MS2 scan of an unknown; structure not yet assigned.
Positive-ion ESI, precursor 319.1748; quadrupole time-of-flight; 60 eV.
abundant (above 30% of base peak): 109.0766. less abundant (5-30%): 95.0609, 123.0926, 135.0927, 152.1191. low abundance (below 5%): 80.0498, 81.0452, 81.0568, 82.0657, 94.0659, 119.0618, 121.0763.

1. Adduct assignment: [M+H]+
2. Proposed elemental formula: C14H21F3N4O
3. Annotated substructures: urea; pyrazole; trifluoromethyl
4. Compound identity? 1-methyl-N-(1,1,1-trifluoro-3-methylbutan-2-yl)-1H,4H,5H,6H,7H,8H-pyrazolo[4,3-c]azepine-5-carboxamide
5. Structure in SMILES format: CC(C)C(NC(=O)N1CCCc2c(cnn2C)C1)C(F)(F)F
